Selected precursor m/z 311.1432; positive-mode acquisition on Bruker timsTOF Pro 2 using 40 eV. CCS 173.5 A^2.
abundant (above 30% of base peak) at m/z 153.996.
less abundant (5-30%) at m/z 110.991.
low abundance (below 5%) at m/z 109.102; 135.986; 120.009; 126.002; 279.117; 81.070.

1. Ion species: [M+H]+
2. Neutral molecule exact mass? 310.1351
3. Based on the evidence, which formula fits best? C15H22N2O3S
4. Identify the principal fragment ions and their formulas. 153.996 C6H4NO2S+, 135.986 C6H2NOS+, 110.991 C5H3OS+, 109.102 C8H13+
5. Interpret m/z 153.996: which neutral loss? C9H19NO
6. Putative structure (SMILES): N1(C(=O)c2cc(C(N)=O)cs2)CCCC1(CCC)COC
7. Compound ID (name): 5-[2-(methoxymethyl)-2-propylpyrrolidine-1-carbonyl]thiophene-3-carboxamide
